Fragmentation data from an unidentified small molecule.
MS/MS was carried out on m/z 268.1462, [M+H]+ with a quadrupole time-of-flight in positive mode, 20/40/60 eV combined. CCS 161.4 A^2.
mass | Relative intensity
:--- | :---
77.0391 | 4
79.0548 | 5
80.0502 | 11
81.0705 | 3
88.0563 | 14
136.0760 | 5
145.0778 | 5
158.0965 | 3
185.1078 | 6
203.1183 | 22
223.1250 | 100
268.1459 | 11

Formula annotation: C13H18FN3O2
What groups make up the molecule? amide; tertiary amine; pyrrolidine
Which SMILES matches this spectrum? NC(=O)C1CC(F)CN1Cc1noc2c1CCCC2
